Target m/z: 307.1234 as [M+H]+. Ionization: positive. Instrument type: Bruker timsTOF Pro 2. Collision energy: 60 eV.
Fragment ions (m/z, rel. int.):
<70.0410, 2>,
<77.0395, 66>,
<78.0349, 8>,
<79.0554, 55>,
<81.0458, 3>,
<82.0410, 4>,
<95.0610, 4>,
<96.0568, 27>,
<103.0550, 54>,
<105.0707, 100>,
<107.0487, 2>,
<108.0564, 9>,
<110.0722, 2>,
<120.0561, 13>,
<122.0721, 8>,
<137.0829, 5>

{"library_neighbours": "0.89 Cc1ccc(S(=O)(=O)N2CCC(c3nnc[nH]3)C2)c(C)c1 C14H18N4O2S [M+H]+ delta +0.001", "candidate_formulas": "C8H17F3N4O5 (+3.3 ppm), C14H18N4O2S (+3.5 ppm), C21H19Cl (-4.6 ppm), C7H18F3N6O2P (-6.4 ppm), C8H21Cl2FN6O (+7.6 ppm); 44 CHNOPSFCl formulas within 10 ppm", "formula": "C14H18N4O2S", "smiles": "Cc1ccc(S(=O)(=O)N2CCCC2c2ncn[nH]2)c(C)c1", "name": "5-[(2S)-1-(2,4-dimethylbenzenesulfonyl)pyrrolidin-2-yl]-1H-1,2,4-triazole"}
